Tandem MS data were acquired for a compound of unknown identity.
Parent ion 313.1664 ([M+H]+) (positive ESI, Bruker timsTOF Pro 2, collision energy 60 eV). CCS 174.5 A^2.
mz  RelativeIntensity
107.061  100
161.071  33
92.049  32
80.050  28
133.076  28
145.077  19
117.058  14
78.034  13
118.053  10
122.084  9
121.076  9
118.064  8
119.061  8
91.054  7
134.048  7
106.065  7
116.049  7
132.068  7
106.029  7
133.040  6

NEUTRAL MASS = 312.1586
PRECURSOR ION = C17H21N4O2+
FRAGMENTS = 161.071 C9H9N2O+, 145.077 C9H9N2+, 133.076 C8H9N2+, 117.058 C8H7N+, 107.061 C6H7N2+, 92.049 C6H6N+, 80.050 C5H6N+, 78.034 C5H4N+
FORMULA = C17H20N4O2
RDBE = 10
GROUPS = amide, aniline nitrogen, pyridine, morpholine
SMILES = c1(N2CCOCC2)ncccc1C(=O)N(C)Cc1ccncc1
